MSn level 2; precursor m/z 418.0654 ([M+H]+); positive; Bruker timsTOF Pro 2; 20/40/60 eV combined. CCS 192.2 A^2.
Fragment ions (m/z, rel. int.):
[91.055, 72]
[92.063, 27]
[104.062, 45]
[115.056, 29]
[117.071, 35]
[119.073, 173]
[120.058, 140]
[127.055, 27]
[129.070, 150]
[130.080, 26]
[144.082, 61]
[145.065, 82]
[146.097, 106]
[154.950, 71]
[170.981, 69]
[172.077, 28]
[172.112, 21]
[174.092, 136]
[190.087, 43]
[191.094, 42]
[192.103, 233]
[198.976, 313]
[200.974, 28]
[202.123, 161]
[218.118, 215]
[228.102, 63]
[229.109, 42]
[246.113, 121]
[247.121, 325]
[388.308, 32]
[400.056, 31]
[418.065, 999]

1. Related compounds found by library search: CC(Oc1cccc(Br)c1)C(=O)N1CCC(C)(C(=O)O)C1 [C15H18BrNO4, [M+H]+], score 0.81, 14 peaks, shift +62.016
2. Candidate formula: C20H20BrNO4
3. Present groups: carboxylic acid, amide, benzene ring, pyrrolidine, aryl bromide
4. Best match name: (3S,4R)-1-[(2S)-2-(4-bromophenoxy)propanoyl]-4-phenylpyrrolidine-3-carboxylic acid
5. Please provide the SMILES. CC(Oc1ccc(Br)cc1)C(=O)N1CC(C(=O)O)C(c2ccccc2)C1
